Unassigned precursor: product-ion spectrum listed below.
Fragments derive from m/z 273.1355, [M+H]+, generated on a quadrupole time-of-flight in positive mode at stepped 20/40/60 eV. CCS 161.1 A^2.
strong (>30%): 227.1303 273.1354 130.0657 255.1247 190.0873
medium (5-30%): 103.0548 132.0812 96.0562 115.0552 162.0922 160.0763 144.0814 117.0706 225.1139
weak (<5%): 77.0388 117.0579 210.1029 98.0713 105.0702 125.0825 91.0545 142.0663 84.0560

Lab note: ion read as [M+H]+, so M = 273.1355 - 1.0073 = 272.1282 Da.
Candidate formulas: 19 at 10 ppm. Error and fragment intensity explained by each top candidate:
C11H17FN4O3 -0.9 ppm, 60%
C14H16N4O2 +3.3 ppm, 100%
C9H22FN2O4P -7.0 ppm, 43%
We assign C14H16N4O2, which fits the MS/MS peaks best (+3.3 ppm; RDBE = 9).
Major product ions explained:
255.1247 C14H15N4O+, loss of water (H2O)
227.1303 C13H15N4+, loss of formic acid (or H2O + CO) (CH2O2)
190.0873 C11H12NO2+, loss of C3H5N3
132.0812 C9H10N+, loss of C5H7N3O2
130.0657 C9H8N+, loss of C5H9N3O2
103.0548 C8H7+, loss of C6H10N4O2
96.0562 C4H6N3+, loss of C10H11NO2
Substructure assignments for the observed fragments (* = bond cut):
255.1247 *C(=O)C1CN(Cc2nc(C)n[nH]2)Cc2ccccc21
227.1303 *C1CN(Cc2nc(C)n[nH]2)Cc2ccccc21
190.0873 *CN1Cc2ccccc2C(C(=O)O)C1
132.0812 *C1CN(*)Cc2ccccc21
Our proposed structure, Cc1n[nH]c(CN2Cc3ccccc3C(C(=O)O)C2)n1, matches the formula C14H16N4O2.
